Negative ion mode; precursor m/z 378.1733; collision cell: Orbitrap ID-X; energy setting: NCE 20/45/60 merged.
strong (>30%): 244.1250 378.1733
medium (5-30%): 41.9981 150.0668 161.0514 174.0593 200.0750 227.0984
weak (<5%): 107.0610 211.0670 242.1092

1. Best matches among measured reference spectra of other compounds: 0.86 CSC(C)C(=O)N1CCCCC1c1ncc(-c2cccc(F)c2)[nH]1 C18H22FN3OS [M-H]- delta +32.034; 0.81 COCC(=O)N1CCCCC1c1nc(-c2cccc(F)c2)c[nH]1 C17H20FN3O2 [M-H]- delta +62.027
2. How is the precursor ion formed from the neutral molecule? [M-H]-
3. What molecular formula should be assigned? C21H22FN5O
4. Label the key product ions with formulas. 244.1250 C14H15FN3-; 227.0984 C14H12FN2-; 200.0750 C12H9FN2-; 174.0593 C10H7FN2-; 161.0514 C9H6FN2-; 150.0668 C7H8N3O-; 107.0610 C6H7N2-; 41.9981 CNO-
5. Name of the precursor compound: 1-{2-[4-(3-fluorophenyl)-1H-imidazol-2-yl]piperidin-1-yl}-3-(pyrimidin-5-yl)propan-1-one
6. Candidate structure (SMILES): C1(c2ncc(-c3cccc(F)c3)[nH]2)CCCCN1C(=O)CCc1cncnc1
